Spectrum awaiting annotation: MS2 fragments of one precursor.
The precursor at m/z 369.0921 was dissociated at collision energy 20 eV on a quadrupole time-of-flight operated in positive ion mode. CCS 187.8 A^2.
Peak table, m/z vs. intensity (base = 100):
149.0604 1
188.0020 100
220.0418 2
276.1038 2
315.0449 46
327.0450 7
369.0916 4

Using [M+H]+, the arithmetic 369.0921 - 1.0073 gives 368.0848 Da for M.
Even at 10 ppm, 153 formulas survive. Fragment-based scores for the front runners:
C17H21O5PS +0.3 ppm, 100%
C15H15F2N4O3P -0.4 ppm, 100%
C14H11F3N6O3 +1.0 ppm, 100%
C16H17FN2O5S +1.6 ppm, 100%
Both C16H17FN2O5S and C17H21O5PS account for the product ions equally. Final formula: C16H17FN2O5S (+1.6 ppm, RDBE 9).
With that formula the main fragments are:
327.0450 C13H12FN2O5S+, loss of C3H6
315.0449 C12H12FN2O5S+, loss of C4H6
Matched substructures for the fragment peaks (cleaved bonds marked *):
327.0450 *COc1ccc(F)cc1NC(=O)c1coc(S(=O)(=O)NC)c1
315.0449 *Oc1ccc(F)cc1NC(=O)c1coc(S(=O)(=O)NC)c1
The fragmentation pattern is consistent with CNS(=O)(=O)c1cc(C(=O)Nc2cc(F)ccc2OCC2CC2)co1, formula C16H17FN2O5S.
